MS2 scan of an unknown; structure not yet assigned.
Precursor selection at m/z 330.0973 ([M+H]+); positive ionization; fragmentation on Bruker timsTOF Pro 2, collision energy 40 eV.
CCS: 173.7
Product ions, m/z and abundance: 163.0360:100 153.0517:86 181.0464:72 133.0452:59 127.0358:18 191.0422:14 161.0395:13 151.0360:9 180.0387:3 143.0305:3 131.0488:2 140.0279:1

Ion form [M+H]+; neutral M computed as 330.0973 - 1.0073 = 329.0900.
Of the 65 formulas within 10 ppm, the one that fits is C15H17F2NO3S (+0.9 ppm, RDBE 7).
Fragment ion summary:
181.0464 C10H7F2O+, loss of C5H11NO2S
163.0360 C10H5F2+, loss of C5H13NO3S
161.0395 C10H6FO+, loss of C5H12FNO2S
153.0517 C9H7F2+, loss of C6H11NO3S
151.0360 C9H5F2+, loss of C6H13NO3S
133.0452 C9H6F+, loss of C6H12FNO3S
127.0358 C7H5F2+, loss of C8H13NO3S
Likely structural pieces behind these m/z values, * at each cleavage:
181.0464 *C(=O)C1CC1c1cccc(F)c1F
153.0517 *C1CC1c1cccc(F)c1F
151.0360 *C1CC1c1cccc(F)c1F
127.0358 *C(*)c1cccc(F)c1F
The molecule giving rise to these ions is CC1(NC(=O)C2CC2c2cccc(F)c2F)CCS(=O)(=O)C1 (C15H17F2NO3S).
